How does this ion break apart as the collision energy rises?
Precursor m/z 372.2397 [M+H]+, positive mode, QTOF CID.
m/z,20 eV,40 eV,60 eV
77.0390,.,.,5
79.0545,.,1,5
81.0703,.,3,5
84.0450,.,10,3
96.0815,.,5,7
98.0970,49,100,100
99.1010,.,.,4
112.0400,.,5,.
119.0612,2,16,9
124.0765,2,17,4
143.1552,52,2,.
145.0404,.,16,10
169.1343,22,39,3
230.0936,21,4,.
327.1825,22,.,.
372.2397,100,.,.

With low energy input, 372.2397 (C20H30N5O2+) is the prominent product ion; with high energy input, 98.0970 (C6H12N+) is.
1. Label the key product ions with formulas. 327.1825 C18H23N4O2+, 230.0936 C12H12N3O2+, 169.1343 C9H17N2O+, 145.0404 C8H5N2O+, 143.1552 C8H19N2+, 124.0765 C7H10NO+, 119.0612 C7H7N2+, 98.0970 C6H12N+
2. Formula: C20H29N5O2
3. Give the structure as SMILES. C1(CN(C)C)CCN(C(=O)NCC(C)c2nc(-c3ccccc3)no2)CC1
4. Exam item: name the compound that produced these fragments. 4-[(dimethylamino)methyl]-N-[2-(3-phenyl-1,2,4-oxadiazol-5-yl)propyl]piperidine-1-carboxamide
